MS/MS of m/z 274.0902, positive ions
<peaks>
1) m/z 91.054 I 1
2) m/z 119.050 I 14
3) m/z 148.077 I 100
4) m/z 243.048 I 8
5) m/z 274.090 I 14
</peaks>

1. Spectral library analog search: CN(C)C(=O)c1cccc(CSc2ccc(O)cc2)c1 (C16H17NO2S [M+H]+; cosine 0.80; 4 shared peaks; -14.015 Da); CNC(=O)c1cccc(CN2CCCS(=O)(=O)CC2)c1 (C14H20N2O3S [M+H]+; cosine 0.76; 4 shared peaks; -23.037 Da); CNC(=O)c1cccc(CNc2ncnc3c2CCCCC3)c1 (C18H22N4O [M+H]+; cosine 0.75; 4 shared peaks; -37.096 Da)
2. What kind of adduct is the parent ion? [M+H]+
3. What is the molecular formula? C15H15NO2S
4. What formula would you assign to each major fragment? 243.048 C14H11O2S+, 148.077 C9H10NO+, 119.050 C8H7O+
5. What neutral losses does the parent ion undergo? CH5N (methylamine) to 243.048
6. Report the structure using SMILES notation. O=C(NC)c1cccc(CSc2ccccc2O)c1
7. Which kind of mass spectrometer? Bruker timsTOF Pro 2
8. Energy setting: 20 eV
9. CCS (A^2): 155.9
